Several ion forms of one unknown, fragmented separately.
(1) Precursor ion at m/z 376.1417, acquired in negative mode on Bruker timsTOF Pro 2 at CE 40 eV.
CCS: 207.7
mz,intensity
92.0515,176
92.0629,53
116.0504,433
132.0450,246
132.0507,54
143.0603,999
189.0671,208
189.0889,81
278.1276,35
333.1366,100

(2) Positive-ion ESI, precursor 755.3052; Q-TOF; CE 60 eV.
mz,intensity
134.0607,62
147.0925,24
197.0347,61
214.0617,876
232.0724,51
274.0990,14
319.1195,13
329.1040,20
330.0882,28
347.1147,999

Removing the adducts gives 377.1490 from 376.1417 as [M-H]-; 377.1490 from 755.3052 as [2M+H]+.
Candidate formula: C20H19N5O3
Peak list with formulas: from the [2M+H]+ precursor, 347.1147 C19H15N4O3+, 214.0617 C11H8N3O2+, 197.0347 C11H5N2O2+, 134.0607 C8H8NO+
Structure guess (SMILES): CNC(=O)c1ccc(C)c(NC(=O)c2cc(C(N)=O)n(-c3ccccc3)n2)c1
